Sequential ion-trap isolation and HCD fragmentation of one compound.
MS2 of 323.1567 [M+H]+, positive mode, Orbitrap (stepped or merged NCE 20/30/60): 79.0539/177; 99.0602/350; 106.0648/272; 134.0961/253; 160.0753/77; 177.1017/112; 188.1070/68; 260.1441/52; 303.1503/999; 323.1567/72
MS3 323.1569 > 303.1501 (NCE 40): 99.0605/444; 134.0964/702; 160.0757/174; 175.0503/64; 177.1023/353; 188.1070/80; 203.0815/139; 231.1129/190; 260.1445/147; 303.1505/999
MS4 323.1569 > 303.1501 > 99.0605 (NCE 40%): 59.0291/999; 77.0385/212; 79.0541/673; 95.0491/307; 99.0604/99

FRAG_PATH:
C17H21F2N2O2+ -(FH)-> C17H20FN2O2+ -(C11H12N2O2)-> C6H8F+
{"formula": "C17H20F2N2O2", "smiles": "O=C(N)c1cccc2c1CCCN2C(=O)C1CCC(F)(F)CC1"}
